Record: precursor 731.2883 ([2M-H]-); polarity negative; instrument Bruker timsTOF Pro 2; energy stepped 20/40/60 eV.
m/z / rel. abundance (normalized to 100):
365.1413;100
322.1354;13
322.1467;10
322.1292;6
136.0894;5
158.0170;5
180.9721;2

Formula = C15H22N6O3S
Smiles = CCN1CCN(S(=O)(=O)c2cc(C(N)=O)n(C)c2)CC1c1ncc[nH]1
